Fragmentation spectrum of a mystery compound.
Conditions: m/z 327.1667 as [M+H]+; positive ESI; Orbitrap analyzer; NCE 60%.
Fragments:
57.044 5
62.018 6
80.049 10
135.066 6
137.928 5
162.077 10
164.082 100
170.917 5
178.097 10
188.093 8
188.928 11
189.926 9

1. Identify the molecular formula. C15H18N8O
2. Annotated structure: Cc1nnc2ccc(N3CC(N(C)c4nccn(C)c4=O)C3)nn12
